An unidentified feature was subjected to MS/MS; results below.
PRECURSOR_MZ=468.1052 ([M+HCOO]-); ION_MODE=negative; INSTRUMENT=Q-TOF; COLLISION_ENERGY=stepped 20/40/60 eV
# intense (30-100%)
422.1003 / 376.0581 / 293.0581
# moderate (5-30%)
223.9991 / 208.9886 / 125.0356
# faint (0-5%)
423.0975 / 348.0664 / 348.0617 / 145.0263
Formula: C16H20F3N3O5S
Groups: amide; sulfonamide; carbamate; benzene ring; piperazine; trifluoromethyl
Smiles: CCOC(=O)NCC(=O)N1CCN(S(=O)(=O)c2cccc(C(F)(F)F)c2)CC1
